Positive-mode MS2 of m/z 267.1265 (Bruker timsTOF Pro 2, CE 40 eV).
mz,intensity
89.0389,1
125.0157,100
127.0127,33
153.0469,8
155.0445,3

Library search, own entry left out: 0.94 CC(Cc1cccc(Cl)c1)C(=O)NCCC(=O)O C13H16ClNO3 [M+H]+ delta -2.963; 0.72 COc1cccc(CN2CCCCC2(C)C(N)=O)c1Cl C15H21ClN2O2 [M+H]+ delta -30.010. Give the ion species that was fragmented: [M+H]+. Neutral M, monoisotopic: 266.1186. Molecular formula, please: C14H19ClN2O. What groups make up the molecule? amide; primary amine; benzene ring; pyrrolidine; aryl chloride. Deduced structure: CC(C)(C(=O)N1CCC(N)C1)c1ccccc1Cl.
